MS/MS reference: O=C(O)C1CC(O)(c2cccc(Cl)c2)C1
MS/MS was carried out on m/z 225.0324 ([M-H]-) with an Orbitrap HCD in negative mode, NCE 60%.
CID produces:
41.003	0.101 [C2HO-]
69.034	0.901 [C4H5O-]
71.013	1.000 [C3H3O2-]
